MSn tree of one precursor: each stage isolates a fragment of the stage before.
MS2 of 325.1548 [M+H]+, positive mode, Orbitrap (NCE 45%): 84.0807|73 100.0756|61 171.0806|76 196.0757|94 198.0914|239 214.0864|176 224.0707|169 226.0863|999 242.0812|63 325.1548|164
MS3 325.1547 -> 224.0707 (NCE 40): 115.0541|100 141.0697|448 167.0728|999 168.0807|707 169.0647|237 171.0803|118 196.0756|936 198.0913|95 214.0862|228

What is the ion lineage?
C19H21N2O3+ -(C5H11NO)-> C14H10NO2+
FORMULA: C19H20N2O3
SMILES: O=C(c1cncc(-c2ccc3c(c2)CCO3)c1)N1CCCC1CO
